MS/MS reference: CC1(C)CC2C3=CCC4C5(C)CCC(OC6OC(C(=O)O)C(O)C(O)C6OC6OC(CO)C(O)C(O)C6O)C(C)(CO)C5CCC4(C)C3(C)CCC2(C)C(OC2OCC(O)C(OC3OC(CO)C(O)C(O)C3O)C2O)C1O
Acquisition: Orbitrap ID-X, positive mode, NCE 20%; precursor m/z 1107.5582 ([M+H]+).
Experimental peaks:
**INTENSE [> 30 %]** 163.0598, 421.3467, 439.3574
**MODERATE [5–30 %]** 85.0279, 97.0279, 115.0386, 127.0386, 141.0178, 145.0492, 159.0283, 321.0818, 339.0930, 381.3151, 403.3365, 423.3635, 457.3675, 597.3784
